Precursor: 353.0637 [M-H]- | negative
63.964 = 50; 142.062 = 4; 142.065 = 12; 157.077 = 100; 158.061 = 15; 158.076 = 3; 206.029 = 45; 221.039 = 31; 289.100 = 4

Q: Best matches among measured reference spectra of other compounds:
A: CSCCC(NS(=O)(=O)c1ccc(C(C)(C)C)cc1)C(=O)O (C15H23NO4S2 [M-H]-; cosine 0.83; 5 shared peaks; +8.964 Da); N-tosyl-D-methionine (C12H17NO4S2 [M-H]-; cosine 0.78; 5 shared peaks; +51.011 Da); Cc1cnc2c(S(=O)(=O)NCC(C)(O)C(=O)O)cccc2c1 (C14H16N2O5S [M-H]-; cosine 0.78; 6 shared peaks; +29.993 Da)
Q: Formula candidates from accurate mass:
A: C15H18N2O4S2 (+0.5 ppm), C9H20FO11P (-4.9 ppm), C10H18F3O8P (+5.2 ppm), C18H12ClFN4O (+7.4 ppm), C8H18ClF3N6S2 (+9.8 ppm); 135 CHNOPSFCl formulas within 10 ppm
Q: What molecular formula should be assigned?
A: C15H18N2O4S2
Q: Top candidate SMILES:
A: Cc1cnc2c(S(=O)(=O)NCC3CCS(=O)(=O)C3)cccc2c1
Q: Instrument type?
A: Bruker timsTOF Pro 2
Q: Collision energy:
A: 40 eV
Q: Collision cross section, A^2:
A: 181.9
